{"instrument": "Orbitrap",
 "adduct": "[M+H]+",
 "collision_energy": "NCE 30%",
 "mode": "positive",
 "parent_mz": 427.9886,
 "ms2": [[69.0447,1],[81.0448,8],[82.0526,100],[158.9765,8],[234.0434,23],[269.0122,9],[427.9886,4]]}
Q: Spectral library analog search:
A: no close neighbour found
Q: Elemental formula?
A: C18H13Cl4N3O
Q: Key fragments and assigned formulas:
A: 269.0122 C11H9Cl2N3O+; 234.0434 C11H9ClN3O+; 158.9765 C7H5Cl2+; 82.0526 C4H6N2+; 81.0448 C4H5N2+
Q: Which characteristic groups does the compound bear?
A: benzene ring; imidazole; aryl chloride
Q: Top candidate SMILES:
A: Clc1ccc(CON=C(Cn2ccnc2)c2ccc(Cl)cc2Cl)c(Cl)c1
Q: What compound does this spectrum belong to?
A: oxiconazole
